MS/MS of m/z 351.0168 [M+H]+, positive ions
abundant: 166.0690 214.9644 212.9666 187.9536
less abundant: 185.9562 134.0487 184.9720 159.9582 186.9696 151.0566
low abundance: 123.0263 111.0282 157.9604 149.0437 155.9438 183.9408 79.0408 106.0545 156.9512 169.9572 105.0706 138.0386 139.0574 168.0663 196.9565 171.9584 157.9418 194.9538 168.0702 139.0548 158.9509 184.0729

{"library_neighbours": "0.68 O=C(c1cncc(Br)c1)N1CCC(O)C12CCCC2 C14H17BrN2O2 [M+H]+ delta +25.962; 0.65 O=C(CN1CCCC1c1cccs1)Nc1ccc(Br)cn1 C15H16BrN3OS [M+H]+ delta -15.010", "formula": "C15H15BrN2OS", "precursor_ion": "C15H16BrN2OS+", "smiles": "CCC1c2ccsc2CCN1C(=O)c1cncc(Br)c1", "instrument": "Bruker timsTOF Pro 2", "collision_energy": "40 eV", "ccs": "175.8"}
